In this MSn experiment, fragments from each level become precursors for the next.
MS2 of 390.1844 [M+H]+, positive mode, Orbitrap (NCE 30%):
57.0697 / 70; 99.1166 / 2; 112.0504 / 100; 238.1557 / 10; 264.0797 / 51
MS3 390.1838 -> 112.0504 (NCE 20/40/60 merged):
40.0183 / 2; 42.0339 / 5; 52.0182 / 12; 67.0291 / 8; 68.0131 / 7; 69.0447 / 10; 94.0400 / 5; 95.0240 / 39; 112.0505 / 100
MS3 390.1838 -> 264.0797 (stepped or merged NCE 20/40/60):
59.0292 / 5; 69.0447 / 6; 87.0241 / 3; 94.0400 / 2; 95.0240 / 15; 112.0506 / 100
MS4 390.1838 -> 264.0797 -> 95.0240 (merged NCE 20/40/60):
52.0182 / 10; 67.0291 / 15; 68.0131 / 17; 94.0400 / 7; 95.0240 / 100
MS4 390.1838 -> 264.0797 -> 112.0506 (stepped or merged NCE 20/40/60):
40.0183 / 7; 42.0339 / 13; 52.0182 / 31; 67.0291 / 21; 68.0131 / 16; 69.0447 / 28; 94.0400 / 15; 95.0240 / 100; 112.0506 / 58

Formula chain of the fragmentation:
C17H26F2N3O5+ -(C13H20F2O4)-> C4H6N3O+
C17H26F2N3O5+ -(C8H14O)-> C9H12F2N3O4+ -(C5H9F2NO3)-> C4H3N2O+
C17H26F2N3O5+ -(C8H14O)-> C9H12F2N3O4+ -(C5H6F2O3)-> C4H6N3O+
Formula	C17H25F2N3O5
Smiles	CCCC(CCC)C(=O)Nc1ccn(C2OC(CO)C(O)C2(F)F)c(=O)n1
